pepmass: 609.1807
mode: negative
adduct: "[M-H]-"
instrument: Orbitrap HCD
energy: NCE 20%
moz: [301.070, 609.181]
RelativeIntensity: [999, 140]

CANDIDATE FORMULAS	C37H22N8O2 (+2.3 ppm), C28H34O15 (-2.9 ppm), C26H33ClF5N4O3P (-3.1 ppm), C22H41Cl2F4O8P (+4.5 ppm); 448 CHNOPSFCl formulas within 5 ppm
FORMULA	C28H34O15
FRAGMENTS	301.070 C16H13O6-
CLASS	Flavonoid glycosides
NP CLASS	Shikimates and Phenylpropanoids; Flavonoids
SMILES	C1(C)OC(OCC2OC(Oc3cc(O)c4c(c3)OC(c3ccc(OC)c(O)c3)CC4=O)C(O)C(O)C2O)C(O)C(O)C1O
NAME	hesperidin
